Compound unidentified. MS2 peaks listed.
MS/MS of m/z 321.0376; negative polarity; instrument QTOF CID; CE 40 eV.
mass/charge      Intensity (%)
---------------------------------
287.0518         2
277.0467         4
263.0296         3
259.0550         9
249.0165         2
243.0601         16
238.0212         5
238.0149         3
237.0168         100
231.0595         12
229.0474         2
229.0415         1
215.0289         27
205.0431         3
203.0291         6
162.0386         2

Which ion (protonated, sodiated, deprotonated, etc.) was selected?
[M-H]-
Neutral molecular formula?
C14H14N2O3S2
In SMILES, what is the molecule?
O=C1OCCC1Sc1nc2sc3c(c2c(=O)[nH]1)CCCC3
